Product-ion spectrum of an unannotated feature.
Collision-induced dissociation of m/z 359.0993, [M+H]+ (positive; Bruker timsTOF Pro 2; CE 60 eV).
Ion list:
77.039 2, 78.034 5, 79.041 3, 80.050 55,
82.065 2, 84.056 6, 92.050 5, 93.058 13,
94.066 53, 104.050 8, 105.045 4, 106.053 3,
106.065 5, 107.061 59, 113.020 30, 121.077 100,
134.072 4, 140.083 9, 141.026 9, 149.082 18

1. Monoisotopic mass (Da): 358.0911
2. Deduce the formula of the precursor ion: C14H17F2N4O3S+
3. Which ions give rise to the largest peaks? 149.082 C7H9N4+, 121.077 C7H9N2+, 113.020 C6H3F2+, 107.061 C6H7N2+, 80.050 C5H6N+
4. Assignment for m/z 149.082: C7H9N4+
5. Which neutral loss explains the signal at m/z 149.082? C7H8F2O3S
6. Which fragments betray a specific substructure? 77.039 = phenyl
7. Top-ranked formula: C14H16F2N4O3S
8. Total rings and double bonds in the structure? 8
9. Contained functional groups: methoxy; sulfonamide; benzene ring; pyrrolidine; aryl fluoride
10. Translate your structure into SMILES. Cn1cc(C2CN(S(=O)(=O)c3cccc(F)c3F)CC2OC)nn1
